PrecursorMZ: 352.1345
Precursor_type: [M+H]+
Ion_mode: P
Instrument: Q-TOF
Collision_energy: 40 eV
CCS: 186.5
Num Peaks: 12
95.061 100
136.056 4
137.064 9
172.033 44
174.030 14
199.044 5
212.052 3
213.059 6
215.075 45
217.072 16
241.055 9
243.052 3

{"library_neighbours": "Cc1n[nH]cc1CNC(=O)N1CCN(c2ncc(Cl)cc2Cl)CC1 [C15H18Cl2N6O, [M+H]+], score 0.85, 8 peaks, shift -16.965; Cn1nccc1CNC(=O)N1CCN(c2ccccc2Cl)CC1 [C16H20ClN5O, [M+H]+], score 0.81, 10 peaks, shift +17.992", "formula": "C16H19ClFN5O", "fragments": "241.055 C11H11ClFN2O+; 215.075 C10H13ClFN2+; 213.059 C10H11ClFN2+; 199.044 C9H9ClFN2+; 172.033 C8H8ClFN+; 137.064 C8H8FN+; 136.056 C8H7FN+; 95.061 C5H7N2+", "smiles": "Cc1cc(CNC(=O)N2CCN(c3ccc(F)cc3Cl)CC2)n[nH]1"}
